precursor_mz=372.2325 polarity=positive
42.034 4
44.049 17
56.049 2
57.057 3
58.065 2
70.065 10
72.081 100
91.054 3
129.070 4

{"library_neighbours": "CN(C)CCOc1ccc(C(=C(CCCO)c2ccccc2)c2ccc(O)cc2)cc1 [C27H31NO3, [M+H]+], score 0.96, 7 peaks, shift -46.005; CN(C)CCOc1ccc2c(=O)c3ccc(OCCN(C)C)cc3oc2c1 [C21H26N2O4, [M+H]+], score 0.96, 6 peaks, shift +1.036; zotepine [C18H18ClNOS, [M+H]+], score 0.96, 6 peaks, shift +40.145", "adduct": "[M+H]+", "formula": "C26H29NO", "fragments": "72.081 C4H10N+; 70.065 C4H8N+; 44.049 C2H6N+", "rdbe": "13", "class": "Stilbenes", "smiles": "CCC(=C(c1ccccc1)c1ccc(OCCN(C)C)cc1)c1ccccc1", "name": "tamoxifen", "reported_from": "Streptomyces nigra, Aspergillus sclerotiorum", "instrument": "Orbitrap ID-X", "collision_energy": "NCE 60"}
